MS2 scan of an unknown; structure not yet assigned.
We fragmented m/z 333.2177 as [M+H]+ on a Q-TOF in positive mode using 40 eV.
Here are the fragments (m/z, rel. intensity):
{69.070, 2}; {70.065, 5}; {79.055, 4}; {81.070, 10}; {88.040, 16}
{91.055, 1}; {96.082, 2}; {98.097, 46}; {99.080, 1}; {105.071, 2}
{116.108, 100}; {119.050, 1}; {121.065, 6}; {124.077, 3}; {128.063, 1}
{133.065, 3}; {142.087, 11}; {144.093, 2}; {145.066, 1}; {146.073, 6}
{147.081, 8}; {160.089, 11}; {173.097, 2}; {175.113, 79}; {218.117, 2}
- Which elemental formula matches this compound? C19H28N2O3
- Identify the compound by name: 3-(hydroxymethyl)-N-[(6-methoxy-1,2,3,4-tetrahydronaphthalen-1-yl)methyl]piperidine-1-carboxamide
- Structure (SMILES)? COc1ccc2c(c1)CCCC2CNC(=O)N1CCCC(CO)C1
